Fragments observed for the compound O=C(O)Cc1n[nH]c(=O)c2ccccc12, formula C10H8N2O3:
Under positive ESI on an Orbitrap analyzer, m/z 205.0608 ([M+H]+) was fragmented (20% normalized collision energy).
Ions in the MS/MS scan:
144.0444:4  159.0552:63  161.0709:27  187.0502:16  205.0607:100
